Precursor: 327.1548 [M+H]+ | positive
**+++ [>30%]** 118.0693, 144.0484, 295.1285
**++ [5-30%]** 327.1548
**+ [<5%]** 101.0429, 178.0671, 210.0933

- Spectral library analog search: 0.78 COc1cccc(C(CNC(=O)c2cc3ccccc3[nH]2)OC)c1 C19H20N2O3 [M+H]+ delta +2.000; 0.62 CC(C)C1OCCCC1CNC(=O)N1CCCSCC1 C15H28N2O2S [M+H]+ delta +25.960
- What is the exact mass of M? 326.1464
- Which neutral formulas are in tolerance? C24H19F (+1.4 ppm), C16H23FN2O2S (+3.4 ppm), C14H25F2O4P (+5.1 ppm), C11H26N4O3S2 (+8.9 ppm), C21H23FS (-9.0 ppm); 44 CHNOPSFCl formulas within 10 ppm
- Deduce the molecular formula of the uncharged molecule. C16H23FN2O2S
- Assign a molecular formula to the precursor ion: C16H24FN2O2S+
- Determine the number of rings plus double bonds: 6
- Proposed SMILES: COC(c1ccccc1F)C(C)NC(=O)N1CCCSCC1
- Compound: N-[1-(2-fluorophenyl)-1-methoxypropan-2-yl]-1,4-thiazepane-4-carboxamide
- Instrument: Bruker timsTOF Pro 2
- Energy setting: 20 eV
- Collision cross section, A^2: 173.3
